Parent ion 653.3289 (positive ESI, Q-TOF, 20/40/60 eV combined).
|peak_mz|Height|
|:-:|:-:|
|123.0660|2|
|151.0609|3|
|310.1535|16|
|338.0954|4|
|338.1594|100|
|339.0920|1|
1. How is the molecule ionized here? [2M+Na]+
2. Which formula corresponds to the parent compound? C16H21N5O2
3. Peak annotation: 338.1594 C16H21N5NaO2+
4. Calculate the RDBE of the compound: 9
5. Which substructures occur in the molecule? amide, benzene ring
6. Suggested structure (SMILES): Cc1ccccc1Cc1nnn(CC(=O)NCC2CCCO2)n1
